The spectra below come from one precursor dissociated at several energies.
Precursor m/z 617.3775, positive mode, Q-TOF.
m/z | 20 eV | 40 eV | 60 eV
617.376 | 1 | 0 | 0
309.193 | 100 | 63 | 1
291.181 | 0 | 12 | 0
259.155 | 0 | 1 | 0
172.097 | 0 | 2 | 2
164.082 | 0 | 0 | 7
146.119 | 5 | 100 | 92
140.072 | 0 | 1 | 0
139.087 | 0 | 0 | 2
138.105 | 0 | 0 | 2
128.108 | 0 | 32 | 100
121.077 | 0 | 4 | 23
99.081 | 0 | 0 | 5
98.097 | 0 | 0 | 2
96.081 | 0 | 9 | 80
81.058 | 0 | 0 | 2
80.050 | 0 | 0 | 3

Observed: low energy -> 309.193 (C15H25N4O3+) base peak; high energy -> 128.108 (C7H14NO+) base peak.
1. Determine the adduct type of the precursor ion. [2M+H]+
2. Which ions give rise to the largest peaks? 309.193 C15H25N4O3+; 146.119 C7H16NO2+; 128.108 C7H14NO+; 121.077 C7H9N2+; 96.081 C6H10N+
3. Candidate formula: C15H24N4O3
4. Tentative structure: COCC1(O)CCN(C(=O)NC2CCc3cn[nH]c3C2)CC1
